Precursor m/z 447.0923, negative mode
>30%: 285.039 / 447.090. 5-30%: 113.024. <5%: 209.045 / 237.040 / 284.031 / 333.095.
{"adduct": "[M-H]-", "neutral_mass": "448.1006", "candidate_formulas": "C21H20O11 (-2.2 ppm), C14H20N6O9S (-3.7 ppm), C20H18ClF5N2O2 (+4.2 ppm); 175 CHNOPSFCl formulas within 5 ppm", "formula": "C21H20O11", "precursor_ion": "C21H19O11-", "neutral_losses": "C6H10O5 (an anhydrohexose) to 285.039", "rdbe": "12", "class": "Flavonoids / Flavonoid glycosides", "np_class": "Shikimates and Phenylpropanoids / Flavonoids", "groups": "phenol; alcohol; glycoside; benzene ring", "smiles": "O=c1c(OC2OC(CO)C(O)C(O)C2O)c(-c2ccc(O)cc2)oc2cc(O)cc(O)c12", "reported_from": "Camellia sinensis, Phaseolus vulgaris, Ginkgo biloba and 534 more", "instrument": "Orbitrap ID-X", "collision_energy": "20% (normalized)"}
